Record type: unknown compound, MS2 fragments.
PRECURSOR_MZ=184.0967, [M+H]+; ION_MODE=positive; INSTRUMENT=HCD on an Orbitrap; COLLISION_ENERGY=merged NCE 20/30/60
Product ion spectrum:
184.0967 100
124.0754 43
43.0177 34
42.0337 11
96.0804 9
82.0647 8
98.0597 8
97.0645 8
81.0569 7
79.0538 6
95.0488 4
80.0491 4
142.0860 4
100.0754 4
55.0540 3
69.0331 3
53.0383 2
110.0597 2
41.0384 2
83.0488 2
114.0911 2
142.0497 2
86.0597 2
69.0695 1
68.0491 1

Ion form [M+H]+; neutral M computed as 184.0967 - 1.0073 = 183.0894.
The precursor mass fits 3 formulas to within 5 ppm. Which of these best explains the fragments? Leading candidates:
C7H15F2NS +0.5 ppm, 11%
C9H13NO3 -0.7 ppm, 100%
C4H14ClN5O +4.0 ppm, 0%
With C9H13NO3, the peak at m/z 124.0754 becomes C7H10NO+; with C7H15F2NS it stays unassigned.
Final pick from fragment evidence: C9H13NO3, at -0.7 ppm, RDBE 4.
Fragment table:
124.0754 C7H10NO+, loss of acetic acid (C2H4O2)
98.0597 C5H8NO+, loss of C4H6O2
96.0804 C6H10N+, loss of C3H4O3
82.0647 C5H8N+, loss of C4H6O3
43.0177 C2H3O+, loss of C7H11NO2
Substructures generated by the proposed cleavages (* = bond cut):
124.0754 *C(C)c1c(C)noc1C
98.0597 *c1c(C)noc1C
Annotation: Cc1noc(C)c1C(C)CC(=O)O, C9H13NO3
